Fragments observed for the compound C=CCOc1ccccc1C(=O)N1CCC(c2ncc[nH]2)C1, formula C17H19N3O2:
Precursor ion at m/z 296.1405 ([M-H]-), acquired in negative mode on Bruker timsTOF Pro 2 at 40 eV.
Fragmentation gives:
136.088 100
134.072 59
93.046 35
107.061 34
162.056 22
93.034 17
118.030 12
136.041 10
92.027 9
106.054 8
256.111 5
133.065 3
176.074 3
176.120 3
